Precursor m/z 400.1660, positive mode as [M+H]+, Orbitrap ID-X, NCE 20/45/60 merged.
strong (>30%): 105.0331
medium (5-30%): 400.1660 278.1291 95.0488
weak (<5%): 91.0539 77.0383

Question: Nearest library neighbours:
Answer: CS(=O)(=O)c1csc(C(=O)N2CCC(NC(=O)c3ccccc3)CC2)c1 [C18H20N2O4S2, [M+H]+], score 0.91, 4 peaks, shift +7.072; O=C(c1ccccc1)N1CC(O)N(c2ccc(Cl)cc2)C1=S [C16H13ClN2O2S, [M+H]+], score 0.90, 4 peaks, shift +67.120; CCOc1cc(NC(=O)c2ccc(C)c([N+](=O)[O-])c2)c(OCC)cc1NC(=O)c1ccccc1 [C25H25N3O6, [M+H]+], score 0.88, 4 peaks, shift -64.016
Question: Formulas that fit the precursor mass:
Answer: C9H22F5N9OS (-0.2 ppm), C16H23ClFN7O2 (+0.4 ppm), C24H21N3O3 (+1.1 ppm), C21H22FN3O4 (-1.8 ppm), C14H19F2N9O3 (+2.1 ppm); 57 CHNOPSFCl formulas within 5 ppm
Question: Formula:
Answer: C24H21N3O3
Question: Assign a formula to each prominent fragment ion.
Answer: 278.1291 C17H16N3O+, 105.0331 C7H5O+, 91.0539 C7H7+, 77.0383 C6H5+
Question: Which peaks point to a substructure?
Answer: 105.0331 = benzoyl; 91.0539 = benzyl/tropylium; 77.0383 = phenyl
Question: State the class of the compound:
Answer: Benzimidazoles
Question: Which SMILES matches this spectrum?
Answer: O=C(O)c1ccc2c(c1)nc(NC(=O)c1ccccc1)n2CCCc1ccccc1
